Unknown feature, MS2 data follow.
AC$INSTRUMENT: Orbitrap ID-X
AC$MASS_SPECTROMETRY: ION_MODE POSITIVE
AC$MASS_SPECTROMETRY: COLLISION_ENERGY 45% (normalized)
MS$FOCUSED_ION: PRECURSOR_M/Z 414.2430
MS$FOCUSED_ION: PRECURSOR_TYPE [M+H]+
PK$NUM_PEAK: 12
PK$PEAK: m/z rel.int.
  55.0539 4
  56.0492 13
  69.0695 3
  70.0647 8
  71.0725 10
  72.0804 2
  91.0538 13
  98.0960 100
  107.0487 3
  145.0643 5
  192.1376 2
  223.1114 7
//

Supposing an [M+H]+ ion, M works out to 414.2430 - 1.0073 = 413.2357 Da.
35 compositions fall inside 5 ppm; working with C28H31NO2 (+0.6 ppm; RDBE 14).
Here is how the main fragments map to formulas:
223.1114 C16H15O+, loss of C12H17NO
145.0643 C10H9O+, loss of C18H23NO
98.0960 C6H12N+, loss of C22H20O2
91.0538 C7H7+, loss of C21H25NO2; benzyl/tropylium
71.0725 C4H9N+, loss of C24H23O2
70.0647 C4H8N+, loss of C24H24O2; pyrrolinium (proline/pyrrolidine immonium)
56.0492 C3H6N+, loss of C25H26O2
55.0539 C4H7+, loss of C24H25NO2
Likely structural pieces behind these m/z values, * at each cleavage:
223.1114 *C1c2ccc(O)cc2CCC1c1ccccc1
145.0643 *C1CCc2cc(O)ccc2C1*
98.0960 *CCN1CCCC1
91.0538 *C(*)c1ccccc1
Class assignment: Phenylnaphthalenes
Assigned: Lasofoxifene / C28H31NO2 / c1(C2c3ccc(O)cc3CCC2c2ccccc2)ccc(OCCN2CCCC2)cc1
